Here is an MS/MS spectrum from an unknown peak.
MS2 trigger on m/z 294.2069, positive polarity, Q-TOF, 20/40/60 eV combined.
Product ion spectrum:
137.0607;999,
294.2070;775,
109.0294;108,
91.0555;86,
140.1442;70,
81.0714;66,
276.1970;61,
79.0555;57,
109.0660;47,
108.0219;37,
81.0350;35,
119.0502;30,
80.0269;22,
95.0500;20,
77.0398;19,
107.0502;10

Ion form [M+H]+; neutral M computed as 294.2069 - 1.0073 = 293.1996.
Candidate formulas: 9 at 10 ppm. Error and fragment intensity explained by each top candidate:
C10H27N7OS -0.5 ppm, 72%
C17H27NO3 +1.8 ppm, 100%
C12H28ClN5O +4.7 ppm, 78%
C15H24FN5 -6.7 ppm, 21%
Scoring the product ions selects C17H27NO3 (mass error +1.8 ppm, RDBE 5).
MS2 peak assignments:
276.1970 C17H26NO2+, loss of water (H2O)
140.1442 C9H18N+, loss of C8H10O3
137.0607 C8H9O2+, loss of C9H19NO
109.0660 C7H9O+, loss of C10H19NO2
109.0294 C6H5O2+, loss of C11H23NO
108.0219 C6H4O2+, loss of C11H24NO
91.0555 C7H7+, loss of C10H21NO3
81.0714 C6H9+, loss of C11H19NO3
79.0555 C6H7+, loss of C11H21NO3
The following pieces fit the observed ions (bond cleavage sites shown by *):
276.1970 *CC1(C(C)C)CCCN(C(=O)c2ccoc2CCC)C1
140.1442 *CC1(C(C)C)CCCN(*)C1
137.0607 *C(=O)c1ccoc1CCC
109.0660 *c1ccoc1CCC
Solution: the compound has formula C17H27NO3 and SMILES CCCc1occc1C(=O)N1CCCC(CO)(C(C)C)C1.
